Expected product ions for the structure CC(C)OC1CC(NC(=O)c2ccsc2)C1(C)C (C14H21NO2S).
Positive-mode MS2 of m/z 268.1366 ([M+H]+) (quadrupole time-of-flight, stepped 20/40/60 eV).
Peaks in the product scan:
81.0710 : 3 (C6H9+), 82.9961 : 9 (C4H3S+), 110.9912 : 100 (C5H3OS+), 208.0798 : 10 (C11H14NOS+), 226.0909 : 9 (C11H16NO2S+), 268.1380 : 5 (C14H22NO2S+)
Collision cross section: 248.3
